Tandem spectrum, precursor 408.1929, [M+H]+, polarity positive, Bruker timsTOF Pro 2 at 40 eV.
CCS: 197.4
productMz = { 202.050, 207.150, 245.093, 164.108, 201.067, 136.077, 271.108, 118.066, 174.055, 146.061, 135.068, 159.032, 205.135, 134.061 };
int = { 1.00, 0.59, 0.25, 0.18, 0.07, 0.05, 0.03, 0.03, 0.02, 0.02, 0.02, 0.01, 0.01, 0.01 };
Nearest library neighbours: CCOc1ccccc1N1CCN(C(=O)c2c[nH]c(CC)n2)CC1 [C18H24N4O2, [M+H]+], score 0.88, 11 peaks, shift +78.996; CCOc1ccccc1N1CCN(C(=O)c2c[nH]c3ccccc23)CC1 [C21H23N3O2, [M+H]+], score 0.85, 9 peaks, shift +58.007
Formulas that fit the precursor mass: C23H25N3O4 (+2.7 ppm), C15H29N5O6S (+4.3 ppm), C15H27ClF5N5 (-4.6 ppm), C16H22FN9O3 (+6.5 ppm); 107 CHNOPSFCl formulas within 10 ppm
Which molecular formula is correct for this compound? C23H25N3O4
What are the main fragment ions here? 245.093 C13H13N2O3+; 207.150 C12H19N2O+; 202.050 C11H8NO3+; 201.067 C11H9N2O2+; 164.108 C10H14NO+
Unsaturation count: 13
Moieties: amide; methoxy; aniline nitrogen; benzene ring; pyridine; piperazine
Output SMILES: CCOc1ccccc1N1CCN(C(=O)c2cnc3cc(OC)ccc3c2O)CC1
Q: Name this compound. 3-[4-(2-ethoxyphenyl)piperazine-1-carbonyl]-7-methoxyquinolin-4-ol
